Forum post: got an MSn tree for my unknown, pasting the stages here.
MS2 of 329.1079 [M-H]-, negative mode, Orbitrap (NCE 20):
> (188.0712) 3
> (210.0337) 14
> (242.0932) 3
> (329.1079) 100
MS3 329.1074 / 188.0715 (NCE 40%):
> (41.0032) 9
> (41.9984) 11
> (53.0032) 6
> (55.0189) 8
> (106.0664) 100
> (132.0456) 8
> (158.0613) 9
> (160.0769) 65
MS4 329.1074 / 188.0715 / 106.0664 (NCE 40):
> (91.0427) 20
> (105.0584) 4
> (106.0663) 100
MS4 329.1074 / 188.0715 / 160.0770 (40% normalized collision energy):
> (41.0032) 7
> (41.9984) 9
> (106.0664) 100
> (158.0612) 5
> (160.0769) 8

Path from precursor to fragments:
C16H17N4O2S-, minus C5H7N3S gives C11H10NO2-, minus C4H2O2 gives C7H8N-
C16H17N4O2S-, minus C5H7N3S gives C11H10NO2-, minus CO gives C10H10NO-
formula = C16H18N4O2S
smiles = CCc1nnc(NC(=O)C2CC(=O)N(c3cccc(C)c3)C2)s1
